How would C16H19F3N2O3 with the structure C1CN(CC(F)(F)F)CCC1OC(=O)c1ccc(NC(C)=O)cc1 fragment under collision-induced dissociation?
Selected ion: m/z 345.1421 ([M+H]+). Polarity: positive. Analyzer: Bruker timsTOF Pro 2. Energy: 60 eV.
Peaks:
77.039|2%;
92.031|72%;
94.065|10%;
112.037|100%;
120.045|26%;
121.028|2%
